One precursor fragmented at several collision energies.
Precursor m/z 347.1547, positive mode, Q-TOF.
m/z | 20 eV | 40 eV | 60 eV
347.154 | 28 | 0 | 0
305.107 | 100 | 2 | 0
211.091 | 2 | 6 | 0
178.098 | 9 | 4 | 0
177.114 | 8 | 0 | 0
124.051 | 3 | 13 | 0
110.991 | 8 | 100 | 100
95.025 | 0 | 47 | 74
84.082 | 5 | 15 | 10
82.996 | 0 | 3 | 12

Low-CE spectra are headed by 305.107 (C14H17N4O2S+); high-CE spectra are headed by 110.991 (C5H3OS+).
Ionized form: [M+H]+. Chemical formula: C17H22N4O2S. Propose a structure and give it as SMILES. C1CC(NC(=O)c2ccsc2)CCN1C(=O)c1ccnn1C(C)C. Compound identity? N-{1-[1-(propan-2-yl)-1H-pyrazole-5-carbonyl]piperidin-4-yl}thiophene-3-carboxamide.
